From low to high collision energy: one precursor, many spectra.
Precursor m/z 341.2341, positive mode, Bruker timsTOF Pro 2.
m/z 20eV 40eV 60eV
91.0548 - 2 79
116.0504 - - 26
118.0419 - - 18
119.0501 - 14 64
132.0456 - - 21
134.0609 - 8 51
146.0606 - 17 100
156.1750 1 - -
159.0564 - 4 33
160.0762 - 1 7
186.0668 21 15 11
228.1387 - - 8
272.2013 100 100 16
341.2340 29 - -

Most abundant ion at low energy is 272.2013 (C18H26NO+); at high energy it is 146.0606 (C9H8NO+).
ADDUCT	[M+H]+
FRAGMENTS	272.2013 C18H26NO+, 186.0668 C10H8N3O+, 146.0606 C9H8NO+, 134.0609 C8H8NO+, 132.0456 C8H6NO+, 119.0501 C8H7O+, 116.0504 C8H6N+, 91.0548 C7H7+
FORMULA	C20H28N4O
NAME	4,4-diethyl-1-{2-[(1H-1,2,4-triazol-1-yl)methyl]benzoyl}azepane
SMILES	C1CCN(C(=O)c2ccccc2Cn2cncn2)CCC1(CC)CC
